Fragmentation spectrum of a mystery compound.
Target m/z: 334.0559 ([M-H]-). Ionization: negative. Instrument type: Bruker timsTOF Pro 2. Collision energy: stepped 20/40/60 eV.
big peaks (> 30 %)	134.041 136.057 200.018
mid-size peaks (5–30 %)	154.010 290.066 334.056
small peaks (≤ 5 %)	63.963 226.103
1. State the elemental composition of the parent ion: C16H13FNO4S-
2. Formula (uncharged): C16H14FNO4S
3. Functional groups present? carboxylic acid; aniline nitrogen; sulfonamide; benzene ring; aryl fluoride
4. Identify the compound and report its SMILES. Cc1ccc(S(=O)(=O)N2CCc3ccc(F)cc32)cc1C(=O)O
